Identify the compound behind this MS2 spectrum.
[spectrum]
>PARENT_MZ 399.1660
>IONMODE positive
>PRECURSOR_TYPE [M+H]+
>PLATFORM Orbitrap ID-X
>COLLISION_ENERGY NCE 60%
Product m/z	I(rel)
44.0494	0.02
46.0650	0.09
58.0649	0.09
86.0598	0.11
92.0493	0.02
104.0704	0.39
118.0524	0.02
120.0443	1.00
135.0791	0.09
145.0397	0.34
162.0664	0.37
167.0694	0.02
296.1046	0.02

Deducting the [M+H]+ adduct from the precursor gives 399.1660 - 1.0073 = 398.1587 Da.
Neutral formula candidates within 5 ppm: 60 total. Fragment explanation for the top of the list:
C18H24F2N4O2S -0.2 ppm, 100%
C20H22N4O5 -0.7 ppm, 100%
C15H23ClN8O3 +1.4 ppm, 100%
C14H23N8O4P +1.8 ppm, 100%
C13H22N10O3S -2.5 ppm, 100%
Rather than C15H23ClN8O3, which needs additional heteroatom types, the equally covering C20H22N4O5 is selected (-0.7 ppm, RDBE 12).
Annotated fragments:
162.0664 C8H8N3O+, loss of C12H15NO4
145.0397 C8H5N2O+, loss of C12H18N2O4
135.0791 C7H9N3+, loss of C13H14NO5
104.0704 C4H10NO2+, loss of C16H13N3O3
86.0598 C4H8NO+, loss of C16H15N3O4
58.0649 C3H8N+, loss of C17H15N3O5
46.0650 C2H8N+, loss of C18H15N3O5
Fragment-to-structure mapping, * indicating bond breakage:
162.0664 *C(=O)c1ccc(N=C(N)N)cc1
135.0791 *c1ccc(N=C(N)N)cc1
104.0704 *OCC(=O)N(C)C
86.0598 *CC(=O)N(C)C
Identification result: Camostat Mesilate (C20H22N4O5) with SMILES CN(C)C(=O)COC(=O)Cc1ccc(OC(=O)c2ccc(N=C(N)N)cc2)cc1.
